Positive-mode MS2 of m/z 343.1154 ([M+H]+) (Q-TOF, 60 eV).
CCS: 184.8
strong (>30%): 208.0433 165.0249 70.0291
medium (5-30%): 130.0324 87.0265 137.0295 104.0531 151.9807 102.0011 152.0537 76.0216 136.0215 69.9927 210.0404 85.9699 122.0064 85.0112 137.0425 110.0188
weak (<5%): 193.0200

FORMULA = C15H22N2O3S2
SMILES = COC(=O)c1cc(C(C)(C)C)sc1NC(=O)N1CCSCC1
